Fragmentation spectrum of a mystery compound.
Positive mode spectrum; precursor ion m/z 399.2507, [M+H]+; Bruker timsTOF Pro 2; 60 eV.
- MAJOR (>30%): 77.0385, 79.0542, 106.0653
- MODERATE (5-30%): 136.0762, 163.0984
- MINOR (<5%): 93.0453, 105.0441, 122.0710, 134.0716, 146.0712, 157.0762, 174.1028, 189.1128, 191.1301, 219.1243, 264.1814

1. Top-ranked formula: C21H30N6O2
2. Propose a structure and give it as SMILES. O(C)c1cc(C)ncc1CNC1CCN(c2nc(C(=O)N(C)C)nc(C)c2C)C1
